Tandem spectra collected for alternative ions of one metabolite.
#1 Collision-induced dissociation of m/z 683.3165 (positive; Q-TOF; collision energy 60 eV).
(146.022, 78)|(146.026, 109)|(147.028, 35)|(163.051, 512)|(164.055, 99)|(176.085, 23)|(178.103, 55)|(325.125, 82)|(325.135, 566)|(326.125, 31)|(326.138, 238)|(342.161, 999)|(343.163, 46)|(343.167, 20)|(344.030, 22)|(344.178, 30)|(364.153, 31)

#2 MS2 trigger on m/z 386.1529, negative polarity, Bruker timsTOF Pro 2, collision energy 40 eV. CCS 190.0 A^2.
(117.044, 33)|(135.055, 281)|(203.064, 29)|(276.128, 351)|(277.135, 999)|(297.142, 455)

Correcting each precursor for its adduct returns 341.1546 from 683.3165 as [2M+H]+; 341.1547 from 386.1529 as [M+HCOO]-.
Formula: C19H20FN3O2
Fragments: from the [M+HCOO]- precursor, 297.142 C18H18FN2O-; 277.135 C18H17N2O-; 135.055 C7H7N2O-; 117.044 C7H5N2-
Name: (3-{2-[(4-fluorophenyl)methyl]pyrrolidine-1-carbonyl}phenyl)urea
Smiles: NC(=O)Nc1cccc(C(=O)N2CCCC2Cc2ccc(F)cc2)c1
